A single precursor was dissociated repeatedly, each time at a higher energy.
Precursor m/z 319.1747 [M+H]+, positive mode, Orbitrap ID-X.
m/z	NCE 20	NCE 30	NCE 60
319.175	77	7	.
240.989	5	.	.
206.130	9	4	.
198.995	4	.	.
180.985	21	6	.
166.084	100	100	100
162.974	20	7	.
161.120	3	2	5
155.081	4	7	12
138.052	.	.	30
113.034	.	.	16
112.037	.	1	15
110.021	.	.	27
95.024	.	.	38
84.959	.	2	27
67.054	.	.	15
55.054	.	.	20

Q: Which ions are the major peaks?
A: 166.084 C7H11F3N+, 138.052 C5H7F3N+, 112.037 C3H5F3N+, 110.021 C3H3F3N+, 95.024 C4H3N2O+, 67.054 C5H7+, 55.054 C4H7+
Q: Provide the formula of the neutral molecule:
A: C14H21F3N4O
Q: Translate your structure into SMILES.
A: CC(C)n1ccc(C(=O)NC2CCCN(CC(F)(F)F)C2)n1
